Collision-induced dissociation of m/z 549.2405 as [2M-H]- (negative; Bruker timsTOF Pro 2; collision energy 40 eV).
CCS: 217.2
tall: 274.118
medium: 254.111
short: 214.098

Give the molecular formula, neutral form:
C12H16F3N3O
Major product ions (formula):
254.111 C12H14F2N3O-
Please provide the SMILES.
FC(F)(F)CC1CCN(C(=O)c2n[nH]cc2C)CC1
